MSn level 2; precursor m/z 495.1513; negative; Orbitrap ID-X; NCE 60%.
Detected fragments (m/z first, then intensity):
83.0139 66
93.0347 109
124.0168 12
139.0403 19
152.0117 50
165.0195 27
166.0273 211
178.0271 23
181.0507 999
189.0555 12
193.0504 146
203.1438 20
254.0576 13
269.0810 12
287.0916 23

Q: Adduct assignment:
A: [M+HCOO]-
Q: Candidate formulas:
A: C22H26O10 (+1.1 ppm), C19H27FO11 (-1.4 ppm), C17H33Cl2FN2O4S (+2.0 ppm), C27H22N4OS (+3.7 ppm), C18H25F3N4O4S (-3.9 ppm); 137 CHNOPSFCl formulas within 5 ppm
Q: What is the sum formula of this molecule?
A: C22H26O10
Q: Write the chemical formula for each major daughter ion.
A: 193.0504 C10H9O4-, 181.0507 C9H9O4-, 166.0273 C8H6O4-, 93.0347 C6H5O-, 83.0139 C4H3O2-
Q: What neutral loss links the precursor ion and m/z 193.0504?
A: C13H18O8
Q: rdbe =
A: 10
Q: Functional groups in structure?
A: ketone, phenol, alcohol, methoxy, glycoside, benzene ring
Q: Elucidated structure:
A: COc1ccc(CCC(=O)c2c(O)cc(O)cc2OC2OC(CO)C(O)C(O)C2O)cc1
Q: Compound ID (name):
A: 4-Methoxyphlorizin
Q: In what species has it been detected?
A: Iryanthera sagotiana
